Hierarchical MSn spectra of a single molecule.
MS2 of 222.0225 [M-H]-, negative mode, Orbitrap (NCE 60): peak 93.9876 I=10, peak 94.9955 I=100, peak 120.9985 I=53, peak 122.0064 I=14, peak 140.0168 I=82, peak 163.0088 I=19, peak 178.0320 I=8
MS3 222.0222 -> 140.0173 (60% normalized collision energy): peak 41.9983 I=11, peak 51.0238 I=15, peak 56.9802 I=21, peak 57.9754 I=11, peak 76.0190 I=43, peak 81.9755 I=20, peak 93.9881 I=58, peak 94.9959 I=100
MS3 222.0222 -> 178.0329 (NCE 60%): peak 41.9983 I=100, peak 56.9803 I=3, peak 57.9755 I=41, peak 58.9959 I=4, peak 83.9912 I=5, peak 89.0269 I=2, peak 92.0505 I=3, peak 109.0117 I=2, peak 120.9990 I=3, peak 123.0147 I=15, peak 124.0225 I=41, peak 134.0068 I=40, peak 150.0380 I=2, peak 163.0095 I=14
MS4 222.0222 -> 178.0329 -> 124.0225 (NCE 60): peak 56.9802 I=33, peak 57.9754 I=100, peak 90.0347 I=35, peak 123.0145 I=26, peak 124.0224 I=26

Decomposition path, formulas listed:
C10H8NO3S- -(C4H2O2)-> C6H6NOS-
C10H8NO3S- -(CO2)-> C9H8NOS- -(C3H2O)-> C6H6NS-
Which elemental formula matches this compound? C10H9NO3S
SMILES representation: CC1Sc2ccc(C(=O)O)cc2NC1=O
Q: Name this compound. 2-methyl-3-oxo-3,4-dihydro-2H-1,4-benzothiazine-6-carboxylic acid
